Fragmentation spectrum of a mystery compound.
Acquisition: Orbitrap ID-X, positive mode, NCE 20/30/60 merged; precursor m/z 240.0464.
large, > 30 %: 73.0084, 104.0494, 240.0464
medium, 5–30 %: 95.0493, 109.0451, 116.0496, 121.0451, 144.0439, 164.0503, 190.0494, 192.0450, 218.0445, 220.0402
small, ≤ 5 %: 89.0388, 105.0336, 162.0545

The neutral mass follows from [M+H]+ as 240.0464 - 1.0073 = 239.0391 Da.
Mass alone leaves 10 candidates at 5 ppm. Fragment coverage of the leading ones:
C11H7F2NO3 -1.2 ppm, 96%
C6H8ClF2N5O +2.4 ppm, 90%
C5H8F2N5O2P +3.2 ppm, 96%
C14H6FNO2 +3.6 ppm, 81%
Rather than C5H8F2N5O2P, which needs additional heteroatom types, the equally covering C11H7F2NO3 is selected (-1.2 ppm, RDBE 8).
Interpreting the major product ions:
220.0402 C11H7FNO3+, loss of hydrogen fluoride (FH)
192.0450 C10H7FNO2+, loss of CHFO
190.0494 C10H8NO3+, loss of CF2
162.0545 C9H8NO2+, loss of C2F2O
144.0439 C9H6NO+, loss of C2H2F2O2
116.0496 C8H6N+, loss of C3H2F2O3
Cleaved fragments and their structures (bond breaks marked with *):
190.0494 *c1nc(-c2ccccc2)oc1C(=O)O
144.0439 *c1nc(-c2ccccc2)oc1*
Annotation: O=C(O)c1oc(-c2ccccc2)nc1C(F)F, C11H7F2NO3
